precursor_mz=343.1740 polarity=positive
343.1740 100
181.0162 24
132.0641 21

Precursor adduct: [M+Na]+. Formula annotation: C16H24N4O3. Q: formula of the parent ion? C16H24N4NaO3+. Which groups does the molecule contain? amide; methoxy; piperidine; pyrrolidine; pyrazole. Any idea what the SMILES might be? COc1nn(C)cc1C(=O)N1CCC(C(=O)N2CCCC2)CC1. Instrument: Orbitrap ID-X. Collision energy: 45% (normalized).
